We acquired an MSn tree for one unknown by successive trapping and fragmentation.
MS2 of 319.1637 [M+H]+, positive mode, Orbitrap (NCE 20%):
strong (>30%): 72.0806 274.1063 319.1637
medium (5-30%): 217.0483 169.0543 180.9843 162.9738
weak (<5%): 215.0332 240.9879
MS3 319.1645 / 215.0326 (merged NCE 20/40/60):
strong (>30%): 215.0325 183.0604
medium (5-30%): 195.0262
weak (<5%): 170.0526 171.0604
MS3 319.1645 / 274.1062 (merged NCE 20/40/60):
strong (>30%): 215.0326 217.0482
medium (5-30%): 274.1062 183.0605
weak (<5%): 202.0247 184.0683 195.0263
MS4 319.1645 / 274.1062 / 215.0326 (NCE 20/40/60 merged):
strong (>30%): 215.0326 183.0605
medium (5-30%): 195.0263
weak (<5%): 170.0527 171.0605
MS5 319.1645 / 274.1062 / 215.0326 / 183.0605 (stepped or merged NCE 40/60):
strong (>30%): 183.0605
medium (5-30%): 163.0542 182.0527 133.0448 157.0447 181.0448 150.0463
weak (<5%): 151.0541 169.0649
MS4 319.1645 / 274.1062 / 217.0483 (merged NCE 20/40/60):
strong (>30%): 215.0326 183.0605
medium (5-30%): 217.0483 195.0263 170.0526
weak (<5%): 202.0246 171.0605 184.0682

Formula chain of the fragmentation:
C18H24FN2S+, minus C5H16N2 gives C13H8FS+
C18H24FN2S+, minus C2H7N gives C16H17FNS+, minus C3H9N gives C13H8FS+, minus S gives C13H8F+
C18H24FN2S+, minus C2H7N gives C16H17FNS+, minus C3H7N gives C13H10FS+
formula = C18H23FN2S
name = N~1~-{2-[(2-fluorophenyl)sulfanyl]benzyl}-N~1~,N~2~,N~2~-trimethyl-1,2-ethanediamine
smiles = CN(C)CCN(C)Cc1ccccc1Sc1ccccc1F
